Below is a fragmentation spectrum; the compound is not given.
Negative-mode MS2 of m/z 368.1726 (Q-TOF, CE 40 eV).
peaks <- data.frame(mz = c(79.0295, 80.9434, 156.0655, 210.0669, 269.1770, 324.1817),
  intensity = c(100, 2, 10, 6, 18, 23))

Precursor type [M-H]-; M(neutral) = 368.1726 + 1.0073 = 369.1799 Da.
There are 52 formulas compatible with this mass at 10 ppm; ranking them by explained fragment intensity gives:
C19H23N5O3 -0.6 ppm, 99%
C10H25FN9O3P -0.9 ppm, 99%
C11H27N7O5S +1.2 ppm, 99%
Rather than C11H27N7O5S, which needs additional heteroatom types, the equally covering C19H23N5O3 is selected (-0.6 ppm, RDBE 11).
Product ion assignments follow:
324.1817 C18H22N5O-, loss of carbon dioxide (CO2)
210.0669 C12H8N3O-, loss of C7H14N2O2
79.0295 C4H3N2-, loss of C15H19N3O3
Each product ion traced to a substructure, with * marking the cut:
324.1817 *c1cnc(C(=O)Nc2ccc(CN3CCN(CC)CC3)cc2)cn1
210.0669 *Cc1ccc(NC(=O)c2cnc(*)cn2)cc1
79.0295 *c1cnc(*)cn1
Everything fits CCN1CCN(Cc2ccc(NC(=O)c3cnc(C(=O)O)cn3)cc2)CC1, a C19H23N5O3 molecule.
